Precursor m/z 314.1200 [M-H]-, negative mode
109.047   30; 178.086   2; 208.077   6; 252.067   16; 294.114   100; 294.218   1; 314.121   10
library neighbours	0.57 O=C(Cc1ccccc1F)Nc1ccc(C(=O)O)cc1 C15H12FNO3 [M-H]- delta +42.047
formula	C18H18FNO3
groups	ester; amide; benzene ring; aryl fluoride
smiles	CC(C)OC(=O)c1ccc(NC(=O)Cc2ccccc2F)cc1
name	propan-2-yl 4-[2-(2-fluorophenyl)acetamido]benzoate
instrument	Bruker timsTOF Pro 2
collision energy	20 eV
ccs	183.9
